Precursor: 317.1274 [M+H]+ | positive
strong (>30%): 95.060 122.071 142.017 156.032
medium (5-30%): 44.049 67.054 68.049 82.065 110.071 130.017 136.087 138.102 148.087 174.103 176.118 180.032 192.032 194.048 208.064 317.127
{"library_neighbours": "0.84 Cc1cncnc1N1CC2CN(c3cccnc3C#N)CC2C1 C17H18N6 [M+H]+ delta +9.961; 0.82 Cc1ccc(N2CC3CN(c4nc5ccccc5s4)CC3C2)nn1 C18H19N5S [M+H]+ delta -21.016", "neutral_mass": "316.1203", "candidate_formulas": "C15H17ClN6 (-0.6 ppm), C12H26ClO5P (-1.6 ppm), C11H24O8S (+3.0 ppm), C20H16N2O2 (-3.3 ppm), C9H21FN4O5S (-4.9 ppm); 27 CHNOPSFCl formulas within 5 ppm", "formula": "C15H17ClN6", "groups": "pyrrolidine, pyrimidine, aryl chloride", "smiles": "Cc1ccc(N2CC3CN(c4ncc(Cl)cn4)CC3C2)nn1", "instrument": "Orbitrap ID-X", "collision_energy": "NCE 60"}
